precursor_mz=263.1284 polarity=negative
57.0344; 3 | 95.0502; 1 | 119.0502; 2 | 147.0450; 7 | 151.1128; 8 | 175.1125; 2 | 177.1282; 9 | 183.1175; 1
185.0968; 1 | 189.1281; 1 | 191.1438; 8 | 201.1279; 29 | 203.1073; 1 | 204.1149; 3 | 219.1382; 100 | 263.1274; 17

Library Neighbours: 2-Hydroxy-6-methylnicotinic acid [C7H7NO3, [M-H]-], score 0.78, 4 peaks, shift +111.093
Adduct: [M-H]-
Neutral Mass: 264.1362
Formula: C15H20O4
Precursor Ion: C15H19O4-
Fragments: 219.1382 C14H19O2-, 201.1279 C14H17O-, 191.1438 C13H19O-, 177.1282 C12H17O-
Neutral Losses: CO2 (carbon dioxide) to 219.1382
Class: Terpene lactones
Groups: lactone; epoxide
Smiles: CC1=C2CC3OC3(C)CCC3OC3(C)CC2OC1=O
Instrument: Orbitrap ID-X, MSn scans merged into one pseudo-MS2
Collision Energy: NCE 20/30/40/60 merged
